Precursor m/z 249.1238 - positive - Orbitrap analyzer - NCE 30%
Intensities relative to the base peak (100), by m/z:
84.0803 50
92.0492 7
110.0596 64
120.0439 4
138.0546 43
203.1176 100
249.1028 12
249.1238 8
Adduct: [M+H]+
Possible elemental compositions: C13H16N2O3 (+1.7 ppm), C11H18F2N2S (+2.6 ppm), C10H17FN2O4 (-2.9 ppm), C11H21O4P (-4.9 ppm)
Q: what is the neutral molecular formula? C13H16N2O3
Structure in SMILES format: Cc1cccc(C(=O)N2CCCCC2C(=O)O)n1
Compound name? 1-(6-methylpyridine-2-carbonyl)piperidine-2-carboxylic acid
